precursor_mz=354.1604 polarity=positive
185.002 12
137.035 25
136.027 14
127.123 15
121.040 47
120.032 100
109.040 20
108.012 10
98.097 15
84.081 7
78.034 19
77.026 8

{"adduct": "[M+H]+", "formula": "C15H23N5O3S", "fragments": "127.123 C7H15N2+, 121.040 C6H5N2O+, 109.040 C5H5N2O+, 98.097 C6H12N+, 78.034 C5H4N+", "smiles": "CN(C)S(=O)(=O)c1ccc(NC(=O)N2CCN(C3CC3)CC2)nc1", "name": "4-cyclopropyl-N-[5-(dimethylsulfamoyl)pyridin-2-yl]piperazine-1-carboxamide", "instrument": "Bruker timsTOF Pro 2", "collision_energy": "60 eV", "ccs": "192.1"}
